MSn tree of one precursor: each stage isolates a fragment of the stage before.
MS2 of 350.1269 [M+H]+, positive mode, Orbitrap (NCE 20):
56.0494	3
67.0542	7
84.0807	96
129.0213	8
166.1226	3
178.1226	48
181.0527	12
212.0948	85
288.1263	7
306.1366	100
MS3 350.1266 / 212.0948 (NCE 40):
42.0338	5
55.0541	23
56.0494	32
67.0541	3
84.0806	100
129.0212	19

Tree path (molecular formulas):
C17H21ClN3O3+, minus C7H6O3 gives C10H15ClN3+
{"formula": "C17H20ClN3O3", "smiles": "c1ccnc(NC2CCN(C(=O)C3(C(=O)O)CC=CC3)CC2)c1Cl"}
